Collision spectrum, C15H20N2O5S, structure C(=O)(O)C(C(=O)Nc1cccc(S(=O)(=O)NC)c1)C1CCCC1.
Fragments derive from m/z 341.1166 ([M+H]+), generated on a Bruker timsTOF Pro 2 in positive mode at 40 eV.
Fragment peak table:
| 81.0698 | 43 |;
| 83.0854 | 21 |;
| 92.0499 | 100 |;
| 122.0603 | 20 |;
| 160.0403 | 27 |;
| 170.0275 | 22 |;
| 187.0535 | 40 |;
| 213.0333 | 38 |
